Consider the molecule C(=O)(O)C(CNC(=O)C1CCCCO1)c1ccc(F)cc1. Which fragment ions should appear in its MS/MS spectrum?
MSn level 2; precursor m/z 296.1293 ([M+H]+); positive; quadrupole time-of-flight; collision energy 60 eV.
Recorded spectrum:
mass=65.040, height=0.04 / mass=67.055, height=0.21 C5H7+ / mass=74.016, height=0.05 / mass=75.024, height=0.11 / mass=85.066, height=0.67 C5H9O+ / mass=91.055, height=0.11 / mass=95.031, height=0.09 C6H4F+ / mass=97.046, height=0.06 C6H6F+ / mass=101.039, height=0.92 / mass=109.046, height=0.11 C7H6F+ / mass=118.066, height=0.11 / mass=121.046, height=1.00 C8H6F+ / mass=138.072, height=0.24 C8H9FN+ / mass=146.041, height=0.03 C9H5FN+
